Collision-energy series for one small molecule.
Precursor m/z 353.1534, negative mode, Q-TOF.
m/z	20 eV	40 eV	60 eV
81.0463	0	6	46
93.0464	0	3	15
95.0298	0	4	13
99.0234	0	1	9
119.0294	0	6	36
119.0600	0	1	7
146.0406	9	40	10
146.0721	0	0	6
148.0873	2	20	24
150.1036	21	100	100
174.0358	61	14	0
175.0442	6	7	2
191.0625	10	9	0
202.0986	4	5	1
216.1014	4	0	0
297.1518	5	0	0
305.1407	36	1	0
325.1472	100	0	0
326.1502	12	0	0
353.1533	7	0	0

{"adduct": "[M-H]-", "formula": "C18H19FN6O", "smiles": "O=C(c1cn(Cc2cccc(F)c2)nn1)N1CCCC(c2ccn[nH]2)C1", "name": "1-{1-[(3-fluorophenyl)methyl]-1H-1,2,3-triazole-4-carbonyl}-3-(1H-pyrazol-5-yl)piperidine"}
